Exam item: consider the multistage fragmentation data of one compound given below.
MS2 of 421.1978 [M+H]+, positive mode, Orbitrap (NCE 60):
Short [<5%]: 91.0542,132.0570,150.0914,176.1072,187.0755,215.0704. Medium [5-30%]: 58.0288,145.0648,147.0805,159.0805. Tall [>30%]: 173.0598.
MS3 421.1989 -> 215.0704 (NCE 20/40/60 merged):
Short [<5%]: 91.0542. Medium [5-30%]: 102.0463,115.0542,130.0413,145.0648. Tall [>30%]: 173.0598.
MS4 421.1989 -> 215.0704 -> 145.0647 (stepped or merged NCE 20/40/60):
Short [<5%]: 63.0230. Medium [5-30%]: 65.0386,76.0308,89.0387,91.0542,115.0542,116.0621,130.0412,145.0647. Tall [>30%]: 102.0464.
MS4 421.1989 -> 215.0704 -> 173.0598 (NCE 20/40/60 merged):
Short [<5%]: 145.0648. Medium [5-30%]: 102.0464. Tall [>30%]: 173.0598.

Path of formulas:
C22H25N6O3+ -(C9H14N6)-> C13H11O3+ -(C3H2O2)-> C10H9O+
C22H25N6O3+ -(C9H14N6)-> C13H11O3+ -(C2H2O)-> C11H9O2+
formula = C22H24N6O3
smiles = COc1ccc(C2C(C(=O)NCc3nnnn3-c3ccccc3)CCC(=O)N2C)cc1
